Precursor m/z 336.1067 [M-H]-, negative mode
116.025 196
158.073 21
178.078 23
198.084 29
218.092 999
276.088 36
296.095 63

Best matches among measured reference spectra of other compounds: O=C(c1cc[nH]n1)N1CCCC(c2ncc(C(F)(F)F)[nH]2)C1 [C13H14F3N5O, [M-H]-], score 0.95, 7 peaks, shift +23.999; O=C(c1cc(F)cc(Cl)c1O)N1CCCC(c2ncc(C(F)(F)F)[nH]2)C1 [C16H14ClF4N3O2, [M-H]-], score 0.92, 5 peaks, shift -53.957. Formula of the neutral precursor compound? C15H14F3N5O. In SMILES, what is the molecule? N1(C(=O)c2cc(C#N)c[nH]2)CCCC(c2ncc(C(F)(F)F)[nH]2)C1. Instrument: Bruker timsTOF Pro 2. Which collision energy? 40 eV. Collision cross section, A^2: 182.2.
